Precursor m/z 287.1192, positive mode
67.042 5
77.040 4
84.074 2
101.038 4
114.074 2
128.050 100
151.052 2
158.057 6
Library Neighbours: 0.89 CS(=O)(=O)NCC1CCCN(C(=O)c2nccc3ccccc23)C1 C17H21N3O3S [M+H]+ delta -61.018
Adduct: [M+H-H2O]+
Candidate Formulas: C7H19F2N6O3P (+0.2 ppm), C16H17FN2O3 (+0.6 ppm), C14H19F3N2S (+1.3 ppm), C12H16N8S (+2.1 ppm); 44 CHNOPSFCl formulas within 10 ppm
Formula: C16H17FN2O3
Precursor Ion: C16H16FN2O2+
Fragments: 128.050 C6H7FNO+; 67.042 C4H5N+
Smiles: O=C(Cn1ccc2ccccc2c1=O)N1CC(F)CC1CO
Instrument: Bruker timsTOF Pro 2
Collision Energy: 60 eV
Ccs: 160.1
